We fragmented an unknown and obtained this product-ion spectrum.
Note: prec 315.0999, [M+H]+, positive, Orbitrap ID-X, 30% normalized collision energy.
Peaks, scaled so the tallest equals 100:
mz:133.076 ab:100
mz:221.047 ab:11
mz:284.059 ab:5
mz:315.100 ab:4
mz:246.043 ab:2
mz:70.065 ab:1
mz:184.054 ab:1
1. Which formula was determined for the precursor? C16H16ClN4O+
2. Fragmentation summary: 284.059 C15H11ClN3O+; 221.047 C11H10ClN2O+; 133.076 C8H9N2+
3. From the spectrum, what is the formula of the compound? C16H15ClN4O
4. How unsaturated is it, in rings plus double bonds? 11
5. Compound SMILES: C1(N(C)c2nc3ccc(Cl)cc3o2)CN(c2ccccn2)C1
